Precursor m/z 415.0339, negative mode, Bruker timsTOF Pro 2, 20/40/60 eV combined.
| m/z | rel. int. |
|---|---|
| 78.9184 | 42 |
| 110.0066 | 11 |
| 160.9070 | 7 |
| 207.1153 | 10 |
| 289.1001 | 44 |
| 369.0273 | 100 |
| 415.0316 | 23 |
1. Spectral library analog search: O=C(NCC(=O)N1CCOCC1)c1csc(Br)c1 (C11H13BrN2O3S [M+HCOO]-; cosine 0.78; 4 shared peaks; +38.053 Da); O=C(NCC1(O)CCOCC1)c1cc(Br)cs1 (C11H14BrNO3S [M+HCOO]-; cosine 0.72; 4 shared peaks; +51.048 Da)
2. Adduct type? [M+HCOO]-
3. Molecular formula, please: C15H19BrN2O2S
4. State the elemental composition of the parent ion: C16H20BrN2O4S-
5. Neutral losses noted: CH2O2 (formic acid from the adduct) to 369.0273
6. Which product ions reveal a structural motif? 78.9184 = bromide
7. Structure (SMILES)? O=C(NCc1ccc(Br)s1)NC1C2CCOC2C12CCC2
